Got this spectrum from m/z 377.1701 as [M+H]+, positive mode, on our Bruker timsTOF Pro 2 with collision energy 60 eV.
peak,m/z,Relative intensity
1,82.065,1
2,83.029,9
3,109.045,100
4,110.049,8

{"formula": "C20H25FN2O2S", "precursor_ion": "C20H26FN2O2S+", "fragments": "109.045 C7H6F+", "smiles": "CCc1ccc(S(=O)(=O)NC2CCN(Cc3ccccc3F)CC2)cc1"}
